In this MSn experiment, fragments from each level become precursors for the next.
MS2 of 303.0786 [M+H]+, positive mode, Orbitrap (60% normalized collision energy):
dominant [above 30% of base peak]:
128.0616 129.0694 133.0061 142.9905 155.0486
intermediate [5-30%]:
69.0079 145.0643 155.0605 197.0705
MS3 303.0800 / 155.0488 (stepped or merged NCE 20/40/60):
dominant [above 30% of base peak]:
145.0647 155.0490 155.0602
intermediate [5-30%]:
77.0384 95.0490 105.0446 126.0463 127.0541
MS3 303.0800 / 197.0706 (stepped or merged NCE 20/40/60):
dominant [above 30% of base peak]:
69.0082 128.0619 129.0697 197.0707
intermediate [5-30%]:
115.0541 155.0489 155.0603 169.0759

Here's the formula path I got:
C15H15N2O3S+, minus C3H6O2S gives C12H9N2O+
Formula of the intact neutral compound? C15H14N2O3S
Proposed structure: COC(=O)C1=C(C)N=C2SCC(=O)N2C1c1ccccc1
